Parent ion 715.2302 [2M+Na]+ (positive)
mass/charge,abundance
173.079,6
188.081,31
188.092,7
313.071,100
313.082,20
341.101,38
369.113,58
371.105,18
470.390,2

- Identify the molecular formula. C17H19ClN4O2
- Annotated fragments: 313.082 C14H15ClN4NaO+
- Calculate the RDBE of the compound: 10
- Suggested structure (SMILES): O=C(Cn1cc(C2CC2)nn1)N1CCOC(c2ccccc2Cl)C1
- Which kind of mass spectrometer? Bruker timsTOF Pro 2
- Collision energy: 60 eV
- CCS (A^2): 268.8
